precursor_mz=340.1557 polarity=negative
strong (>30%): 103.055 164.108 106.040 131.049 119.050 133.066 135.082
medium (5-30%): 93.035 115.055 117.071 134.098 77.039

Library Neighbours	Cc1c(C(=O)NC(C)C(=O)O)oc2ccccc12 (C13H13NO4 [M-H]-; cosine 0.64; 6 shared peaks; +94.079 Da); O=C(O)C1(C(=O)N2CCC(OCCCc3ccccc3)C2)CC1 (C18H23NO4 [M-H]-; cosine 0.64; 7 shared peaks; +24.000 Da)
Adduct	[M-H]-
Candidate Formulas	C20H23NO4 (+0.8 ppm), C15H26F3NO2S (-1.9 ppm), C14H29Cl2N3O2 (-2.1 ppm), C14H25F2NO6 (-5.9 ppm), C12H28ClN5O2S (-6.6 ppm); 41 CHNOPSFCl formulas within 10 ppm
Formula	C20H23NO4
Smiles	O=C(O)c1ccccc1CCC(=O)N1CCCCCC1c1ccco1
Instrument	Bruker timsTOF Pro 2
Collision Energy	60 eV
Ccs	182.0
